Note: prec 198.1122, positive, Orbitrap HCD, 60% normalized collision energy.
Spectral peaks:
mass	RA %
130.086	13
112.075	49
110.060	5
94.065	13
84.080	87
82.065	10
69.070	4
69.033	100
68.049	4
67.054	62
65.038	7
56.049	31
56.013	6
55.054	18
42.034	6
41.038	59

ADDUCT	[M+H]+
FORMULA	C10H15NO3
SMILES	O=C(O)C1CCN(C(=O)C2CC2)CC1
